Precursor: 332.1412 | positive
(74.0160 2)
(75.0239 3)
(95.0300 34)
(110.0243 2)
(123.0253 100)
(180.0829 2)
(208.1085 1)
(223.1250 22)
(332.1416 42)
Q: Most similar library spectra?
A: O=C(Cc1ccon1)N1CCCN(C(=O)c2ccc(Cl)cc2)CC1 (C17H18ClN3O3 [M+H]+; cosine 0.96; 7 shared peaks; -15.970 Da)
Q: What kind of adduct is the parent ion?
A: [M+H]+
Q: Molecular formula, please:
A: C17H18FN3O3
Q: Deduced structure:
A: c1cc(F)ccc1C(=O)N1CCCN(C(=O)Cc2ccon2)CC1
Q: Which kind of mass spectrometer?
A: Bruker timsTOF Pro 2
Q: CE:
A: 20/40/60 eV combined
Q: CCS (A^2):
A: 168.9
